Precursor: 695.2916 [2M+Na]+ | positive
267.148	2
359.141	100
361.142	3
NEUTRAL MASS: 336.1508
FORMULA: C17H24N2O3S
RDBE: 7
INSTRUMENT: Bruker timsTOF Pro 2
COLLISION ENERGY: 20/40/60 eV combined
CCS: 253.8
